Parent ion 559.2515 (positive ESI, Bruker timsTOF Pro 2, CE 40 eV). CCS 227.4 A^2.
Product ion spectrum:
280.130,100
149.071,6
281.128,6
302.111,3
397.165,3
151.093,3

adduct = [2M+H]+
formula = C13H17N3O4
smiles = CC(C)c1ncncc1C(=O)N1CCOC(C(=O)O)C1
